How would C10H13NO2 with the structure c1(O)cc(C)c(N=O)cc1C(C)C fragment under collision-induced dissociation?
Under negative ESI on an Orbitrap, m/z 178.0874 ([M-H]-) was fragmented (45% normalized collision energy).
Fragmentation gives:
83.0499 121
105.0217 94
107.0374 137
132.0452 172
133.0656 999
134.0609 410
147.0689 124
147.0818 50
148.0892 172
149.0844 328
162.0560 172
163.0635 308
163.0769 92
178.0871 647
